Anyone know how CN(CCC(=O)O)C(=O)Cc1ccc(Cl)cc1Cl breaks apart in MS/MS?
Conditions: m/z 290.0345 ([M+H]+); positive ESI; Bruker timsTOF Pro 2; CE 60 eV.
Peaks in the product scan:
High (>30%) | 158.977 [C7H5Cl2+]
Mid (5-30%) | 89.039 [C7H5+], 99.000, 123.000 [C7H4Cl+], 124.007 [C7H5Cl+]
Low (<5%) | 132.961
CCS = 160.9
